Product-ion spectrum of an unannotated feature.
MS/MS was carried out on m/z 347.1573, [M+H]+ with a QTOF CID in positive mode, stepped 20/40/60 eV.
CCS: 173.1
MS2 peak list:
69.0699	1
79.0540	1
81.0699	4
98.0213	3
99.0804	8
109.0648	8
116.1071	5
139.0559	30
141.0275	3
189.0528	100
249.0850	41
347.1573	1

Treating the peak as [M+H]+ leaves a neutral of 347.1573 - 1.0073 = 346.1500 Da.
Accurate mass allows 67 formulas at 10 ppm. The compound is C16H21F3N2O3 (-1.2 ppm, 6 rings plus double bonds).
Top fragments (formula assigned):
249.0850 C10H12F3N2O2+, loss of C6H10O
189.0528 C9H8F3O+, loss of C7H14N2O2
116.1071 C6H14NO+, loss of C10H8F3NO2
109.0648 C7H9O+, loss of C9H13F3N2O2
99.0804 C6H11O+, loss of C10H11F3N2O2
Answer: 1-(4-methyloxan-4-yl)-3-[2,2,2-trifluoro-1-(4-methoxyphenyl)ethyl]urea; C16H21F3N2O3; COc1ccc(C(NC(=O)NC2(C)CCOCC2)C(F)(F)F)cc1
Heads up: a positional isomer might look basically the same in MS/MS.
